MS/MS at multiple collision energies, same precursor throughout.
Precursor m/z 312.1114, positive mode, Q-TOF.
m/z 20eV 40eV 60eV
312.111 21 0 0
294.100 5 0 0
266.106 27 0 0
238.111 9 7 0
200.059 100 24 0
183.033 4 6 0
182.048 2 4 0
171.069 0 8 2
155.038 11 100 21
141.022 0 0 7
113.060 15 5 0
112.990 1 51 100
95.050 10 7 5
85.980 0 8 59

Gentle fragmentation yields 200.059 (C8H11ClN3O+) as the main ion, while stronger fragmentation makes 112.990 (C4H2ClN2+) the main ion.
1. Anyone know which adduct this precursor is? [M+H]+
2. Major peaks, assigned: 266.106 C13H17ClN3O+, 200.059 C8H11ClN3O+, 155.038 C7H8ClN2+, 113.060 C6H9O2+, 112.990 C4H2ClN2+
3. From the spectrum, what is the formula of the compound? C14H18ClN3O3
4. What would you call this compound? 2-{[5-chloro-2-(propan-2-yl)pyrimidin-4-yl]formamido}-2-cyclopropylpropanoic acid
5. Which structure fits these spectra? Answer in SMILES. CC(C)c1ncc(Cl)c(C(=O)NC(C)(C(=O)O)C2CC2)n1
